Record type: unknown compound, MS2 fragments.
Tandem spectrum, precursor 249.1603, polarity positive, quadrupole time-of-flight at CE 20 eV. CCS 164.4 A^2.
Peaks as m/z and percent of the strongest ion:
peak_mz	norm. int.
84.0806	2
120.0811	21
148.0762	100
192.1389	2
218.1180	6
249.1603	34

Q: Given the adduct [M+H]+, what is the neutral mass? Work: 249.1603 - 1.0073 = 248.1530 Da.
10 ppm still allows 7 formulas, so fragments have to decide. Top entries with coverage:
C7H20N8S -0.6 ppm, 1%
C14H20N2O2 +2.2 ppm, 100%
C9H21ClN6 +5.6 ppm, 79%
C7H17FN8O +8.4 ppm, 95%
Preferred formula C14H20N2O2 -- +2.2 ppm, RDBE 6, strongest fragment support.
MS2 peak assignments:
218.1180 C13H16NO2+, loss of methylamine (CH5N)
148.0762 C9H10NO+, loss of C5H11NO
120.0811 C8H10N+, loss of C6H11NO2
Fragmentation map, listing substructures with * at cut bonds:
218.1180 *C(=O)c1ccc(CN(C)C(=O)C(C)C)cc1
148.0762 *Cc1ccc(C(=O)NC)cc1
120.0811 *c1ccc(CN(*)C)cc1
Structure: CNC(=O)c1ccc(CN(C)C(=O)C(C)C)cc1 (C14H20N2O2).
Exact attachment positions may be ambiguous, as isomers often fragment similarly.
